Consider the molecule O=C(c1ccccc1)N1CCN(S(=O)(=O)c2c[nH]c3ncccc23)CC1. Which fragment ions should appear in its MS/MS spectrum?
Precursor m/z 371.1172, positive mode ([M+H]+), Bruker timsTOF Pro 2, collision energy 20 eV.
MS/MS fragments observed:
77.0398/5, 105.0342/100, 181.0075/13, 191.1184/28, 371.1182/56
Ion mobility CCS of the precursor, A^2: 186.8
